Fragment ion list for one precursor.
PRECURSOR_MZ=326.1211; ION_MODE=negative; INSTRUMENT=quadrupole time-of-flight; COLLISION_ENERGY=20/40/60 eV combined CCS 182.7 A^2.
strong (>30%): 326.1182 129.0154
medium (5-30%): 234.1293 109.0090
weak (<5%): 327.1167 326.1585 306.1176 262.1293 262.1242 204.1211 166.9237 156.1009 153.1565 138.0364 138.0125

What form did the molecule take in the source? [M-H]-
Candidate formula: C16H19F2NO4
What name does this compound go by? 2-{1-[2-(2,4-difluorophenoxy)acetyl]azepan-4-yl}acetic acid
Output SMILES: O=C(O)CC1CCCN(C(=O)COc2ccc(F)cc2F)CC1
